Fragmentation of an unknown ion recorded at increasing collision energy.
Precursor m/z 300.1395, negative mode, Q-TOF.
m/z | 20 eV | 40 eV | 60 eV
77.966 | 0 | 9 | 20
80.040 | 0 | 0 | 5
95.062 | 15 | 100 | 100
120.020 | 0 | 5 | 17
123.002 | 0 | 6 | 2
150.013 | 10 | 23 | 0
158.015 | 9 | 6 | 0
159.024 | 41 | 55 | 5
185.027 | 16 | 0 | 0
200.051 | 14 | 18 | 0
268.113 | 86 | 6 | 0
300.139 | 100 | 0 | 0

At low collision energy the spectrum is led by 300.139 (C13H22N3O3S-); at high energy, 95.062 (C5H7N2-) takes over.
Adduct: [M-H]-
Fragments: 268.113 C12H18N3O2S-; 200.051 C7H10N3O2S-; 159.024 C5H7N2O2S-; 95.062 C5H7N2-; 77.966 NO2S-
Formula: C13H23N3O3S
Name: 1-ethyl-N-(3-methoxy-2,2,3-trimethylcyclobutyl)-1H-pyrazole-4-sulfonamide
Smiles: CCn1cc(S(=O)(=O)NC2CC(C)(OC)C2(C)C)cn1
